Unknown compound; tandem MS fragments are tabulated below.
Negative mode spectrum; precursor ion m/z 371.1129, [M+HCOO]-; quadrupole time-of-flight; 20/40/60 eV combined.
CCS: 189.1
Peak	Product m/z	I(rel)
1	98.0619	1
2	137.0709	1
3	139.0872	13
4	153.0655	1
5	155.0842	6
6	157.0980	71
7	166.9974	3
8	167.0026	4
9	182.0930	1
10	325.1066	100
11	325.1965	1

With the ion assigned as [M+HCOO]-, the free molecule has mass 371.1129 - 44.9982 = 326.1147.
Formula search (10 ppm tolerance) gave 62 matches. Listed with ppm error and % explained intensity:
C14H19ClN4O3 +0.4 ppm, 99%
C13H19N4O4P +0.9 ppm, 99%
C9H16F2N6O5 -1.0 ppm, 99%
C12H15FN6O4 +2.5 ppm, 99%
Product-ion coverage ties C14H19ClN4O3 with C13H19N4O4P; formula assigned as C14H19ClN4O3 (+0.4 ppm, RDBE 7).
Observed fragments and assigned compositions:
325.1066 C14H18ClN4O3-, loss of formic acid from the adduct (CH2O2)
167.0026 C7H4ClN2O-, loss of C8H16N2O4
157.0980 C7H13N2O2-, loss of C8H7ClN2O3
155.0842 C7H11N2O2-, loss of C8H9ClN2O3
139.0872 C7H11N2O-, loss of C8H9ClN2O4
Matched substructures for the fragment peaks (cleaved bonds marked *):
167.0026 *C(=O)NCc1ncccc1Cl
157.0980 *N1CC(O)C(CC(=O)NC)C1
155.0842 *N1CC(O)C(CC(=O)NC)C1
139.0872 *C1CN(*)CC1CC(=O)NC
Conclusion: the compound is CNC(=O)CC1CN(C(=O)NCc2ncccc2Cl)CC1O, formula C14H19ClN4O3.
